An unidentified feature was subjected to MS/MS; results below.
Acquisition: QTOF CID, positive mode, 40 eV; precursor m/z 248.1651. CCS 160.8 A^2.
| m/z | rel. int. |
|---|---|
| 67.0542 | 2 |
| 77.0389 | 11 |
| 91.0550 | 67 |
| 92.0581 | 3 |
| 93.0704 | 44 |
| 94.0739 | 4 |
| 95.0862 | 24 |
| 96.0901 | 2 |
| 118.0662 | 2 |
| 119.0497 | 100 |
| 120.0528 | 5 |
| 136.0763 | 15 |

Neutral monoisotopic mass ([M+H]+): 248.1651 - 1.0073 = 247.1578 Da
5 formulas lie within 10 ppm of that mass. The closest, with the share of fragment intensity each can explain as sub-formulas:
C8H21N7S -0.4 ppm, 67%
C15H21NO2 +2.4 ppm, 95%
C8H18FN7O +8.6 ppm, 53%
Highest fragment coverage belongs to C15H21NO2, which deviates by +2.4 ppm and has RDBE 6.
Which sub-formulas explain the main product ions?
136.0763 C8H10NO+, loss of C7H12O
119.0497 C8H7O+, loss of C7H15NO
95.0862 C7H11+, loss of C8H11NO2
93.0704 C7H9+, loss of C8H13NO2
91.0550 C7H7+, loss of C8H15NO2
77.0389 C6H5+, loss of C9H17NO2; phenyl
Which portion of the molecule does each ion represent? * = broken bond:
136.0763 *NC(=O)c1ccc(C)cc1
119.0497 *C(=O)c1ccc(C)cc1
95.0862 *CC1CCC(*)CC1
93.0704 *c1ccc(C)cc1
Pretty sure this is Cc1ccc(C(=O)NC2CCC(CO)CC2)cc1 - formula checks out as C15H21NO2.
